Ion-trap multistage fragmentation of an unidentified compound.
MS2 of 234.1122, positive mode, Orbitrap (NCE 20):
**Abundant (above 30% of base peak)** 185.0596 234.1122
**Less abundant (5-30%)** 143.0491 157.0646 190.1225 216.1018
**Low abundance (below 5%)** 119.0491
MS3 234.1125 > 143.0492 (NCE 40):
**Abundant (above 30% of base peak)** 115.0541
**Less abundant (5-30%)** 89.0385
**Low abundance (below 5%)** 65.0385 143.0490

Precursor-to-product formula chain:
C13H16NO3+ -(C3H9NO2)-> C10H7O+
ADDUCT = [M+H]+
FORMULA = C13H15NO3
CLASS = Piperidines
SMILES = C1(=O)CCC(C(=O)O)C(c2ccccc2)N1C
